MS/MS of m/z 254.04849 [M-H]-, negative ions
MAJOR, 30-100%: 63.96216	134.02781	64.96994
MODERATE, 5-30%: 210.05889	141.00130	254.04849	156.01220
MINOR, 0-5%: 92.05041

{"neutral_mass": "255.0565", "candidate_formulas": "C6H14ClN5O2S (+0.4 ppm), C12H6FN5O (+0.5 ppm), C14H10ClN3 (-2.2 ppm), C11H13NO4S (-3.0 ppm), C15H5N5 (+5.0 ppm); 9 CHNOPSFCl formulas within 5 ppm", "formula": "C11H13NO4S", "fragments": "210.05889 C10H12NO2S-; 141.00130 C6H5O2S-; 134.02781 C4H8NO2S-; 64.96994 HO2S-; 63.96216 O2S-", "smiles": "O=C(O)c1cccc(S(=O)(=O)N2CCCC2)c1", "instrument": "Orbitrap ID-X, MSn scans merged into one pseudo-MS2", "collision_energy": "NCE 20/30/40/60 merged"}
